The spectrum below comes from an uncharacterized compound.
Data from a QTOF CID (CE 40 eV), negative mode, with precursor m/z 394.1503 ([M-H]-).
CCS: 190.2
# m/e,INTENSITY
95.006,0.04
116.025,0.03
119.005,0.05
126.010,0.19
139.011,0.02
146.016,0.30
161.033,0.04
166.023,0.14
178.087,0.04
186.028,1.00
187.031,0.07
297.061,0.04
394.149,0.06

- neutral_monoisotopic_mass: 395.1569
- What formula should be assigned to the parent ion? C18H19F3N5O2-
- Which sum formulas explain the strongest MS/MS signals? 297.061 C12H8F3N4O2-; 186.028 C7H3F3N3-; 178.087 C10H12NO2-; 166.023 C7H2F2N3-; 146.016 C7HFN3-
- Write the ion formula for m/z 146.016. C7HFN3-
- Which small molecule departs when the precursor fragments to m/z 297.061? C6H11N
- Formula: C18H20F3N5O2
- Degrees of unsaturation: 10
- Detected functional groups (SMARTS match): amide; lactam; pyridine; trifluoromethyl
- Annotated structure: O=C(NCc1nnc2ccc(C(F)(F)F)cn12)C1CC(=O)N(C2CCCC2)C1
